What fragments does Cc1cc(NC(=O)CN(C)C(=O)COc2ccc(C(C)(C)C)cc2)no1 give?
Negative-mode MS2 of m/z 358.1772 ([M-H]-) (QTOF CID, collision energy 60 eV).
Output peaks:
96.0338 8 / 97.0414 31 / 112.0512 49 / 133.0658 15 / 134.0736 15 / 149.0976 100 / 162.1317 2
